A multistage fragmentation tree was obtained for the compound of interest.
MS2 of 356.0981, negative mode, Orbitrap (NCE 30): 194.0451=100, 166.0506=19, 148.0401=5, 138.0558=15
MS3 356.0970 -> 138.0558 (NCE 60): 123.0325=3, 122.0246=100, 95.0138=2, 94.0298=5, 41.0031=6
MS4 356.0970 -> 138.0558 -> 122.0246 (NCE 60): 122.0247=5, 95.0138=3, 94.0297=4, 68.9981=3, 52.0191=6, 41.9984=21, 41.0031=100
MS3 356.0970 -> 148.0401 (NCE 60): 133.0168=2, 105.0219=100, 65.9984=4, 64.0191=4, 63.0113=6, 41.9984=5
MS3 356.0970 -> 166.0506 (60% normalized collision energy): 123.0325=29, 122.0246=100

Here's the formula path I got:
C15H18NO9- -(C8H10O7)-> C7H8NO2- -(CH4)-> C6H4NO2-
C15H18NO9- -(C7H12O7)-> C8H6NO2-
C15H18NO9- -(C7H10O6)-> C8H8NO3-
adduct	[M-H]-
formula	C15H19NO9
class	Organooxygen compounds / Carbohydrates and carbohydrate conjugates
smiles	COc1ccc2c(c1)OC(OC1OC(CO)C(O)C(O)C1O)C(=O)N2
name	(2S,3R,4S,5S,6R)-2-[[(2R)-3-hydroxy-7-methoxy-2H-1,4-benzoxazin-2-yl]oxy]-6-(hydroxymethyl)oxane-3,4,5-triol
main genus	Zea
